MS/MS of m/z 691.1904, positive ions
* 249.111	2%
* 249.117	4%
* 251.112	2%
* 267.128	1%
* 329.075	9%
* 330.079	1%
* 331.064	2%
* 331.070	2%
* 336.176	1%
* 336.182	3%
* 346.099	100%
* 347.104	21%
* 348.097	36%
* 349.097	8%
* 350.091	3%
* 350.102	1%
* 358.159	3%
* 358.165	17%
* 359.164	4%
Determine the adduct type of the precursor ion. [2M+H]+. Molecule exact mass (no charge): 345.0914. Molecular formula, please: C14H20ClN3O3S. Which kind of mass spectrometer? Bruker timsTOF Pro 2. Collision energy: 20 eV. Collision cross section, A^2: 244.0.
